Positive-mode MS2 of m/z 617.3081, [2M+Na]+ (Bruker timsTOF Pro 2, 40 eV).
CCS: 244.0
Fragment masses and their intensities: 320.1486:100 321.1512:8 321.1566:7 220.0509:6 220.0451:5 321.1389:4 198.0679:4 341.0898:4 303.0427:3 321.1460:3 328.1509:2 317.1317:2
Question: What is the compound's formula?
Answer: C16H19N5O
Question: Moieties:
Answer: tertiary amine, urea, benzene ring, pyrimidine
Question: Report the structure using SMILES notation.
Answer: CN(C)C1CN(C(=O)Nc2cnc(-c3ccccc3)nc2)C1
